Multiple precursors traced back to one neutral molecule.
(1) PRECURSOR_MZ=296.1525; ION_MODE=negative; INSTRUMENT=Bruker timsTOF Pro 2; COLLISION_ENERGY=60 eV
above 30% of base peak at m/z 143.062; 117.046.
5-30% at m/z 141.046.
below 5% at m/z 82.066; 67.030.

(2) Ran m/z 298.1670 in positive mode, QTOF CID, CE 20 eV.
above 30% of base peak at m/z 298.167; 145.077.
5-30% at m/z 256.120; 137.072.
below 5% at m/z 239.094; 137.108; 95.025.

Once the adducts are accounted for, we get 297.1598 from 296.1525 as [M-H]-; 297.1597 from 298.1670 as [M+H]+.
Formula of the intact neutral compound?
C16H19N5O
Interpreted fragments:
from the [M-H]- precursor, 143.062 C9H7N2-, 141.046 C9H5N2-, 117.046 C7H5N2-
In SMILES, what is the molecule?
n1ccc(C(=O)NC(C)c2nc3ccccc3[nH]2)n1C(C)C
Name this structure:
N-[(1S)-1-(1H-1,3-benzodiazol-2-yl)ethyl]-1-(propan-2-yl)-1H-pyrazole-5-carboxamide
